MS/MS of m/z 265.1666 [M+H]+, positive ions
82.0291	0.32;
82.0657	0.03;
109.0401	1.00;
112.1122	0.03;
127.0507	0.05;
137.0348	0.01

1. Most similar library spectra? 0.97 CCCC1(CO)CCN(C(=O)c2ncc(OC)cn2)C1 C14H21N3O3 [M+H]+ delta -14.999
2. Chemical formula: C13H20N4O2
3. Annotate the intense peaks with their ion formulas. 109.0401 C5H5N2O+; 82.0291 C4H4NO+
4. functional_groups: amide; methoxy; primary amine; piperidine; pyrimidine
5. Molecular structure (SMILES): COc1cnc(C(=O)N2CCC(CCN)CC2)nc1
6. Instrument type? Bruker timsTOF Pro 2
7. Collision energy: 60 eV
8. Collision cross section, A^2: 160.9
